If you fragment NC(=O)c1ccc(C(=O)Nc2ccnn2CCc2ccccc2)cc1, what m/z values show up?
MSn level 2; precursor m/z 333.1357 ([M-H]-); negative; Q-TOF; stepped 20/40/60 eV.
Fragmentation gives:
peak	m/z	height	label
1	229.0735	1.00	C11H9N4O2-
2	108.0205	0.62	C4H2N3O-
3	333.1365	0.27	C19H17N4O2-
4	120.0455	0.10	C7H6NO-
5	186.0674	0.06	C10H8N3O-
CCS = 184.8
